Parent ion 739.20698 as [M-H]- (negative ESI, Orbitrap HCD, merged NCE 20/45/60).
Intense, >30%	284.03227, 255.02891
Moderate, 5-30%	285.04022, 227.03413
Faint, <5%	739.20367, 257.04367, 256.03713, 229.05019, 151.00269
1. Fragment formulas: 285.04022 C15H9O6-, 284.03227 C15H8O6-, 255.02891 C14H7O5-
2. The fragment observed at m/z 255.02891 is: C14H7O5-
3. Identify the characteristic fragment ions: 151.00269 = flavonoid A-ring RDA ion (1,3A-)
4. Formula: C33H40O19
5. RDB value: 14
6. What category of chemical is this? Phenylpropanoids and polyketides > Flavonoids > Flavonoid glycosides
7. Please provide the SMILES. CC1OC(OCC2OC(Oc3c(-c4ccc(O)cc4)oc4cc(O)cc(O)c4c3=O)C(OC3OC(C)C(O)C(O)C3O)C(O)C2O)C(O)C(O)C1O
8. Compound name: Clitorin
